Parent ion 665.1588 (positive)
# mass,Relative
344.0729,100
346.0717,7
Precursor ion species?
[2M+Na]+
Which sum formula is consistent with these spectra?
C16H16FNO3S
MS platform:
Bruker timsTOF Pro 2
CE:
20 eV
CCS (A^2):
244.0
